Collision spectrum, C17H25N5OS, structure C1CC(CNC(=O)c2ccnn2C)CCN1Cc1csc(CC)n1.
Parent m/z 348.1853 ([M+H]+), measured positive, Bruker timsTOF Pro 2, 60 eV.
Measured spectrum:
peak,m/e,I(rel),Annotation
1,70.9955,100,
2,96.0814,4,C6H10N+
3,109.0400,19,C5H5N2O+
4,110.0967,3,C7H12N+
5,126.0375,79,C6H8NS+
6,135.0557,3,C7H7N2O+
CCS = 189.8
